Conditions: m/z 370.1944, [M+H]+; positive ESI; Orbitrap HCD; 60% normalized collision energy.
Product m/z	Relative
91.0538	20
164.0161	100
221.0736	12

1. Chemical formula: C21H27N3OS
2. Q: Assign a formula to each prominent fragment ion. 221.0736 C11H13N2OS+; 164.0161 C8H6NOS+; 91.0538 C7H7+
3. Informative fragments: 91.0538 = benzyl/tropylium
4. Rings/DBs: 10
5. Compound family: Organoheterocyclic compounds / Thienopyrroles
6. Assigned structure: CC(C)N(CCCNC(=O)c1cc2sccc2n1C)Cc1ccccc1
